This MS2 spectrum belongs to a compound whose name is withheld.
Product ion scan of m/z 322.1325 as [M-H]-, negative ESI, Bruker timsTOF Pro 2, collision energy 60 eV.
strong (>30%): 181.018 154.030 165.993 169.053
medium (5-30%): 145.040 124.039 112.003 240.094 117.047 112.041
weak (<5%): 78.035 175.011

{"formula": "C16H22ClN3O2", "groups": "amide; aniline nitrogen; benzene ring; aryl chloride", "smiles": "CC(NC(=O)C1CCC1)C(=O)Nc1cc(Cl)ccc1N(C)C"}
